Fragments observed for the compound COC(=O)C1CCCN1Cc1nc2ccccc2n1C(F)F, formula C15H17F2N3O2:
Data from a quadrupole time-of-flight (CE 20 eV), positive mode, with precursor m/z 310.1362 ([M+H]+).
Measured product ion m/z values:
strong (>30%): 142.087 [C7H12NO2+] 310.137 [C15H18F2N3O2+]
medium (5-30%): 114.092 [C6H12NO+] 250.116 [C13H14F2N3+]
Collision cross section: 165.1
